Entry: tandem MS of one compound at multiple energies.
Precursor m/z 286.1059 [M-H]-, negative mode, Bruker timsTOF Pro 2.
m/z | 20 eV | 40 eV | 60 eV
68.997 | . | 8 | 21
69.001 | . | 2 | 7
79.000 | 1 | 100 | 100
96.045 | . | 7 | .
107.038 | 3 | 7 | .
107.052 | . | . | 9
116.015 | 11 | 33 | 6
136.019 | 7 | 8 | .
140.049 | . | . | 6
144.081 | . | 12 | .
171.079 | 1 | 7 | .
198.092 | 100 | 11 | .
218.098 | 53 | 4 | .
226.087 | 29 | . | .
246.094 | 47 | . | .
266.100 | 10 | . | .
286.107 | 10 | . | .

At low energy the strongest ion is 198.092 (C13H12NO-), but at high energy 79.000 (C2HF2O-) outgrows it.
fragments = 266.100 C14H14F2NO2-; 246.094 C14H13FNO2-; 226.087 C14H12NO2-; 218.098 C13H13FNO-; 198.092 C13H12NO-; 144.081 C10H10N-; 79.000 C2HF2O-; 68.997 C3HO2-
formula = C14H16F3NO2
smiles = O=C(COCC(F)(F)F)NC1CC1Cc1ccccc1
